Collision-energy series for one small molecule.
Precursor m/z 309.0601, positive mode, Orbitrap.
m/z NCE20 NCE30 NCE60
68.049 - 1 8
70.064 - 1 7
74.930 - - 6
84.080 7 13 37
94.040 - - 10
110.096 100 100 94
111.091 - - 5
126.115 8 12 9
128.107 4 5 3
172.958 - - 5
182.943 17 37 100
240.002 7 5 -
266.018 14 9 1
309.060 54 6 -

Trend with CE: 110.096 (C7H12N+) dominant early, 182.943 (C7H4BrO+) dominant late.
ADDUCT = [M+H]+
FRAGMENTS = 266.018 C12H13BrNO+; 182.943 C7H4BrO+; 126.115 C7H14N2+; 110.096 C7H12N+; 84.080 C5H10N+
FORMULA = C14H17BrN2O
SMILES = O=C(c1ccccc1Br)N1CC(N2CCCC2)C1
